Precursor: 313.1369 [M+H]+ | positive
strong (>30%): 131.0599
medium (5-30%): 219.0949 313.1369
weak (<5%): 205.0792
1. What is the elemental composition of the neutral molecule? C18H20N2OS
2. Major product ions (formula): 205.0792 C11H13N2S+; 131.0599 C8H7N2+
3. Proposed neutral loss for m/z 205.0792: C7H8O
4. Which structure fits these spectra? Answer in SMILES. Cc1cccc(OCCCSCc2nc3ccccc3[nH]2)c1
5. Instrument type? Orbitrap ID-X
6. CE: NCE 30%
